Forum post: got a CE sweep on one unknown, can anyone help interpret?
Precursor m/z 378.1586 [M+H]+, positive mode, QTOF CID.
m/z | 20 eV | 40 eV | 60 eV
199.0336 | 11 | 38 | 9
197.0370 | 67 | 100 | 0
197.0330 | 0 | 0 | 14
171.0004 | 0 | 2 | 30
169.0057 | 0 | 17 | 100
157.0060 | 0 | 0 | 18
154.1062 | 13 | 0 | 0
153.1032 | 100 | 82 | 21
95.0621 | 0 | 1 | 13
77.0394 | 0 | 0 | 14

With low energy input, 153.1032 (C8H13N2O+) is the prominent product ion; with high energy input, 169.0057 (C8H6ClO2+) is.
Identify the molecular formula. C19H24ClN3O3. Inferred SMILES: Cn1cc(C2OCCC2CNCc2cc(Cl)c3c(c2)OCCCO3)cn1.
